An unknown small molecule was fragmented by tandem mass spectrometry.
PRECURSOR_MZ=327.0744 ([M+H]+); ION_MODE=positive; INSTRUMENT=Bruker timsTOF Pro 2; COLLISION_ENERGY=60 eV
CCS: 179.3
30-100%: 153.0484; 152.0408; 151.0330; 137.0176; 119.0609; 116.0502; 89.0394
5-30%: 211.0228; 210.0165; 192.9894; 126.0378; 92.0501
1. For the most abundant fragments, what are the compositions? 211.0228 C8H9N3S2+; 210.0165 C8H8N3S2+; 192.9894 C8H5N2S2+; 116.0502 C8H6N+; 89.0394 C7H5+
2. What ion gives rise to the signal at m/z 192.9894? C8H5N2S2+
3. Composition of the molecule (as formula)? C16H14N4S2
4. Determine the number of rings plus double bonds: 12
5. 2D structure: Cc1sc2nc(SCc3ccc(C#N)cc3)nc(N)c2c1C
6. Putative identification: 4-[({4-amino-5,6-dimethylthieno[2,3-d]pyrimidin-2-yl}sulfanyl)methyl]benzonitrile
